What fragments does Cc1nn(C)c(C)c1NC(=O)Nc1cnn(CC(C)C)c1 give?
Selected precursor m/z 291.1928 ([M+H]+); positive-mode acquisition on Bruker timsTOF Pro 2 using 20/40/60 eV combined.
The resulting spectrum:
- intense [over 30%]: 152.082, 291.193
- moderate [5 to 30%]: 140.119, 83.061, 109.076, 235.131, 166.098
- faint [up to 5%]: 110.035
